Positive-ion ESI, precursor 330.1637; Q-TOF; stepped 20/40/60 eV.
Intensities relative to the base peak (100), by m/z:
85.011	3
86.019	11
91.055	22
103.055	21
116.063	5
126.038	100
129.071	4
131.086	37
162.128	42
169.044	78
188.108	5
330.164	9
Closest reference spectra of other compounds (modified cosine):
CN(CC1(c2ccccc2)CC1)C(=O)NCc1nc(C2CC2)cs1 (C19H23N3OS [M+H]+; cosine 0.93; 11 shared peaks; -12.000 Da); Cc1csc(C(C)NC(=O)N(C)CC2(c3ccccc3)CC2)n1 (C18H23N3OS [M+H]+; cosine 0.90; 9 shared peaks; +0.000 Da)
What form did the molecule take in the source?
[M+H]+
Which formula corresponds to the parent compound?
C18H23N3OS
Note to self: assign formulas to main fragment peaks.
169.044 C7H9N2OS+, 162.128 C11H16N+, 131.086 C10H11+, 126.038 C6H8NS+, 91.055 C7H7+
Exam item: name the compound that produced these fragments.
1-[(4,5-dimethyl-1,3-thiazol-2-yl)methyl]-3-methyl-3-[(1-phenylcyclopropyl)methyl]urea
Can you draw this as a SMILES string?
Cc1nc(CNC(=O)N(C)CC2(c3ccccc3)CC2)sc1C
